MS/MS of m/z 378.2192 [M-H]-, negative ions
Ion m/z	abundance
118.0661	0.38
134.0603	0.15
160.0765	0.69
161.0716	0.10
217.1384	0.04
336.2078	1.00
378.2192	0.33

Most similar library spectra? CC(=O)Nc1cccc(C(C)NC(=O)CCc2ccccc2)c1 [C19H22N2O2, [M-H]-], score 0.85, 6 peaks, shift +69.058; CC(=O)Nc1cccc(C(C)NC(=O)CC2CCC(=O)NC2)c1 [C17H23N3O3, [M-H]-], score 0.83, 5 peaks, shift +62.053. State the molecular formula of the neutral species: C23H29N3O2. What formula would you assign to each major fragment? 336.2078 C21H26N3O-, 160.0765 C10H10NO-, 118.0661 C8H8N-. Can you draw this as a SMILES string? c1ccc(NC(C)=O)cc1C(C)NC(=O)C1CCN(Cc2ccccc2)CC1. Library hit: 1-benzyl-N-[1-(3-acetamidophenyl)ethyl]piperidine-4-carboxamide. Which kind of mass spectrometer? Bruker timsTOF Pro 2. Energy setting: 40 eV. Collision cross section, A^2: 199.8.
